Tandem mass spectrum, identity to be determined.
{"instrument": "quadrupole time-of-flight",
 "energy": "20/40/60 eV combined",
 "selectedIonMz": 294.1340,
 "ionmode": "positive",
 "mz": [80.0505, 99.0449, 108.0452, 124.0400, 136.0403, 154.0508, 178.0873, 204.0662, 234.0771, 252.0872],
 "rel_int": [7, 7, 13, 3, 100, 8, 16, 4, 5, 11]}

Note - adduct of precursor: [M+H]+. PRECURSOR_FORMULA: C15H20NO5+. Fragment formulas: 252.0872 C12H14NO5+; 178.0873 C10H12NO2+; 154.0508 C7H8NO3+; 136.0403 C7H6NO2+; 108.0452 C6H6NO+. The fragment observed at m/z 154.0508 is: C7H8NO3+. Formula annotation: C15H19NO5. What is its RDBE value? 7. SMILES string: CC(C)Oc1ccc(C(=O)O)cc1NC(=O)C1CCOC1.
